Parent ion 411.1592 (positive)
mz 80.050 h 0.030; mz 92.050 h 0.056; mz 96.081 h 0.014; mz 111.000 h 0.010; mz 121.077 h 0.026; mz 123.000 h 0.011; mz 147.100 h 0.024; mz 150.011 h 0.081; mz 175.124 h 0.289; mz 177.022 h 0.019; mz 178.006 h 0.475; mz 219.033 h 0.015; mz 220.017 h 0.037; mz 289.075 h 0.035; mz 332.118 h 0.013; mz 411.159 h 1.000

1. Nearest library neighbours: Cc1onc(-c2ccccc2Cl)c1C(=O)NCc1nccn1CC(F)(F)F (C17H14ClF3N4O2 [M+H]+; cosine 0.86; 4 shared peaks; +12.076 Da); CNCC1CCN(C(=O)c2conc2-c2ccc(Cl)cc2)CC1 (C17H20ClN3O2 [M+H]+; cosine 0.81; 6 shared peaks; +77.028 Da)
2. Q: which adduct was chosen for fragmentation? [M+H]+
3. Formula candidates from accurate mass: C10H26ClF2N8O3P (-0.7 ppm), C22H23ClN4O2 (+2.4 ppm), C16H25ClF2N4O4 (-3.2 ppm), C19H33Cl2O3P (-6.1 ppm), C18H25F3O7 (-8.1 ppm); 169 CHNOPSFCl formulas within 10 ppm
4. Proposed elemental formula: C22H23ClN4O2
5. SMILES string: Cc1onc(-c2ccccc2Cl)c1C(=O)NC1CCN(Cc2ccncc2)CC1
6. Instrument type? Bruker timsTOF Pro 2
7. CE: 20/40/60 eV combined
8. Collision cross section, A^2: 196.1
